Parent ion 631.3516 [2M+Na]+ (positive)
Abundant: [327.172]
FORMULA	C14H28N2O3S
INSTRUMENT	Bruker timsTOF Pro 2
COLLISION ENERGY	40 eV
CCS	253.1
